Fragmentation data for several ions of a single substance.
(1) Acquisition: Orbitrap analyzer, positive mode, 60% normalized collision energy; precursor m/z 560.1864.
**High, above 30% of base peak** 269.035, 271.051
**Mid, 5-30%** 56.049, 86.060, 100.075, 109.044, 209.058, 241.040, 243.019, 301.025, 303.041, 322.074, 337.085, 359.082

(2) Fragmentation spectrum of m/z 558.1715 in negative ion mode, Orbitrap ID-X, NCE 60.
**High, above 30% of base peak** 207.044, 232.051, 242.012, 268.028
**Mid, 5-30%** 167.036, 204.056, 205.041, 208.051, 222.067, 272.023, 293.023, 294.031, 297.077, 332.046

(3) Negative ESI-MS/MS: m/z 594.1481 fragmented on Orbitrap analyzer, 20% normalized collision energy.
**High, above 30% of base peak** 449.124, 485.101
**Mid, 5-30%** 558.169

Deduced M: 559.1791 from 560.1864 as [M+H]+; 559.1788 from 558.1715 as [M-H]-; 559.1787 from 594.1481 as [M+Cl]-.
Formula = C30H27ClFN5O3
Fragments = from the [M+H]+ precursor, 337.085 C18H14ClN4O+; 109.044 C7H6F+; 100.075 C5H10NO+; 86.060 C4H8NO+; 56.049 C3H6N+
Smiles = CC#CC(=NOCC1COCCN1)c1ccc2ncnc(Nc3ccc(OCc4cccc(F)c4)c(Cl)c3)c2c1
Name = Epertinib
